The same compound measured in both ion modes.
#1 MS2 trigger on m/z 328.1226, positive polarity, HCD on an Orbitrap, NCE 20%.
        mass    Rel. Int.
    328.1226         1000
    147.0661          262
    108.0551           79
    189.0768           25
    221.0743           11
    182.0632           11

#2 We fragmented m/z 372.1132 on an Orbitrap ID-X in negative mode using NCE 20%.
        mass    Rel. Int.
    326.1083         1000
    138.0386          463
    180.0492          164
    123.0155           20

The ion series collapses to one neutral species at 327.1153 from 328.1226 as [M+H]+, 327.1150 from 372.1132 as [M+HCOO]-.
So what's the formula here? C16H17N5OS. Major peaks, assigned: from the [M+HCOO]- precursor, 326.1083 C16H16N5OS-; 180.0492 C9H10NOS-; 138.0386 C7H8NS-. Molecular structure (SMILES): CSc1ccc(NC(=O)CCNc2cnc3cnccn23)cc1. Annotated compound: 3-({IMIDAZO[1,2-A]PYRAZIN-3-YL}AMINO)-N-[4-(METHYLSULFANYL)PHENYL]PROPANAMIDE.
